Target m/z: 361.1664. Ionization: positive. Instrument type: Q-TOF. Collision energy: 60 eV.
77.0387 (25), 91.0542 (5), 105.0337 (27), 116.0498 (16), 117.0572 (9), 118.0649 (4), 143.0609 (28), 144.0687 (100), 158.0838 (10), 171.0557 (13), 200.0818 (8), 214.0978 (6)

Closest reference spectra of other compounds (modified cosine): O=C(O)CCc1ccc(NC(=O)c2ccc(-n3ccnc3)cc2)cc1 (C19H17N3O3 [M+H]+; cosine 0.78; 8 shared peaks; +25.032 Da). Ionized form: [M+H]+. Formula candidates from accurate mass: C21H20N4O2 (+1.4 ppm), C11H29N4O5PS (-1.4 ppm), C15H30F2O3S2 (-3.7 ppm), C12H27Cl2FN6O (-4.5 ppm); 78 CHNOPSFCl formulas within 10 ppm. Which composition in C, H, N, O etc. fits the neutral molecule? C21H20N4O2. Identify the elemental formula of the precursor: C21H21N4O2+. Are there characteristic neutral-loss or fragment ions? 105.0337 = benzoyl, 77.0387 = phenyl. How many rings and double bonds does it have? 14. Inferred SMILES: O=C(c1ccccc1)N1CCN(C(=O)c2ccc(-n3ccnc3)cc2)CC1. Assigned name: 1-benzoyl-4-[4-(1H-imidazol-1-yl)benzoyl]piperazine.
